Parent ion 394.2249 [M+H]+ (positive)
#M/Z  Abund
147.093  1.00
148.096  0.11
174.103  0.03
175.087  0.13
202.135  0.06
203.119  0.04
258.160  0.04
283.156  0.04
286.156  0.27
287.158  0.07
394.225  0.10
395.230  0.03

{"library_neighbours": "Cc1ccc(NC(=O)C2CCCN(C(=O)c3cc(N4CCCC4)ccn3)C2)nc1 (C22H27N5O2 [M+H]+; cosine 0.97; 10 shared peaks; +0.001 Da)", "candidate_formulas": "C16H33Cl2N7 (+0.4 ppm), C21H32ClN3O2 (-1.7 ppm), C22H27N5O2 (+2.9 ppm), C20H37Cl2NO2 (-6.4 ppm); 46 CHNOPSFCl formulas within 10 ppm", "formula": "C22H27N5O2", "fragments": "286.156 C16H20N3O2+, 175.087 C10H11N2O+, 147.093 C9H11N2+", "smiles": "Cc1cccc(NC(=O)C2CCCN(C(=O)c3cc(N4CCCC4)ccn3)C2)n1", "name": "N-(6-methylpyridin-2-yl)-1-[4-(pyrrolidin-1-yl)pyridine-2-carbonyl]piperidine-3-carboxamide", "instrument": "Bruker timsTOF Pro 2", "collision_energy": "40 eV", "ccs": "205.1"}
